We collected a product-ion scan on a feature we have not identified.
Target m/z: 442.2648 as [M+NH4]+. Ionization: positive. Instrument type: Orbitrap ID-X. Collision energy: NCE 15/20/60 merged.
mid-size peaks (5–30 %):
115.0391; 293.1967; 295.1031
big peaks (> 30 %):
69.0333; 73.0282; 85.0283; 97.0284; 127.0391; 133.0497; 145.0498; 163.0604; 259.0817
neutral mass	424.2308
fragments	259.0817 C11H15O7+, 163.0604 C6H11O5+, 145.0498 C6H9O4+, 133.0497 C5H9O4+, 127.0391 C6H7O3+, 85.0283 C4H5O2+, 73.0282 C3H5O2+, 69.0333 C4H5O+
formula	C19H36O10
groups	alcohol, glycoside, long alkyl chain
smiles	CCCCCCCCOC1OC(COC2OCC(O)C(O)C2O)C(O)C(O)C1O
name	(2R,3R,4S,5S,6R)-2-octoxy-6-[[(2S,3R,4S,5R)-3,4,5-trihydroxyoxan-2-yl]oxymethyl]oxane-3,4,5-triol
